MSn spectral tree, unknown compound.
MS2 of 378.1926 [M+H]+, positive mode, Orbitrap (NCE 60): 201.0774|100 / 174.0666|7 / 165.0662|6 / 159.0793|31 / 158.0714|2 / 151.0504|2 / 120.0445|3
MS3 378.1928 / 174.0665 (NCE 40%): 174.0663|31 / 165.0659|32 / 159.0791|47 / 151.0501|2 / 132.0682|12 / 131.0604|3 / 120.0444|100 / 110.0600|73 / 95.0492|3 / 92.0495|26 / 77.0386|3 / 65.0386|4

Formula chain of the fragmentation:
C21H24N5O2+, minus C12H16N2O gives C9H8N3O+
Formula: C21H23N5O2
Smiles: C(=O)(NCc1ccc(-n2ccnc2)nc1)N1CC(C)OC(c2ccccc2)C1
